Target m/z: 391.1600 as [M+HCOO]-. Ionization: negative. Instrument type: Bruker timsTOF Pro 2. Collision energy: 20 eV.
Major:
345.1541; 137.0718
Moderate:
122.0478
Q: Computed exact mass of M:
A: 346.1617
Q: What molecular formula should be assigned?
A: C15H21F3N4O2
Q: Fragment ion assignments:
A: 345.1541 C15H20F3N4O2-; 137.0718 C7H9N2O-
Q: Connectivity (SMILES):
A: C(F)(F)(F)CN1CCC(CNC(=O)Nc2cc(C)cnc2OC)C1
